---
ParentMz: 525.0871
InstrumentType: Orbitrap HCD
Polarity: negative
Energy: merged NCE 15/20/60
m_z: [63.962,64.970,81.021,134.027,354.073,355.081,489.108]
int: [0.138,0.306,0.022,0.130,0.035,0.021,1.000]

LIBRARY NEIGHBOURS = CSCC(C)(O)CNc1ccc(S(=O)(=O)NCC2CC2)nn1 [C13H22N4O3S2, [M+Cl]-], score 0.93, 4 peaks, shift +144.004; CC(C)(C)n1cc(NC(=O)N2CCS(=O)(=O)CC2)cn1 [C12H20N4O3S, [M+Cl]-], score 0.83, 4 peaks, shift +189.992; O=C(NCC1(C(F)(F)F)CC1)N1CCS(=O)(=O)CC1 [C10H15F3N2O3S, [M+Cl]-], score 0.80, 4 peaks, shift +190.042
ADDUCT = [M+Cl]-
FORMULA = C24H21F3N2O4S
SMILES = O=C(Cn1cc(S(=O)(=O)N2CCCC2)ccc1=O)c1ccc(-c2cccc(C(F)(F)F)c2)cc1
NAME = TBOPP
